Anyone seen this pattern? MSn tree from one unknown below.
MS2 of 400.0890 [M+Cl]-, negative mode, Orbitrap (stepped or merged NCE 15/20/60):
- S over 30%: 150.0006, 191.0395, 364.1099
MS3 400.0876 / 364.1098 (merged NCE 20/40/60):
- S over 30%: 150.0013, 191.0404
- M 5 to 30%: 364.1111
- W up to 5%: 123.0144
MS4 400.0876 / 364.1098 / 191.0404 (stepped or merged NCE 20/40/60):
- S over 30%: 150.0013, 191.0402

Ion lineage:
C20H19ClN3O2S-, minus ClH gives C20H18N3O2S-, minus C10H9N2O gives C10H9NOS-
Formula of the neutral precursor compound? C20H19N3O2S. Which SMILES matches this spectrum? Cc1ccccc1-c1nnc(CSc2ccc(NC(=O)C3CC3)cc2)o1. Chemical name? N-[4-({[5-(2-METHYLPHENYL)-1,3,4-OXADIAZOL-2-YL]METHYL}SULFANYL)PHENYL]CYCLOPROPANECARBOXAMIDE.
